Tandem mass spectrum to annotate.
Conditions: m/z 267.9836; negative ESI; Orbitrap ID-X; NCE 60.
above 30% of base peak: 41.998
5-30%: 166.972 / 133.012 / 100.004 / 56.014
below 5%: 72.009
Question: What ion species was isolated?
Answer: [M-H]-
Question: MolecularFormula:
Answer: C11H8ClNO3S
Question: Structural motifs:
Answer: carboxylic acid, amide, benzene ring, thiophene, aryl chloride
Question: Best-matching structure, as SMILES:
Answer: C(=O)(O)CNC(=O)c1sc2ccccc2c1Cl
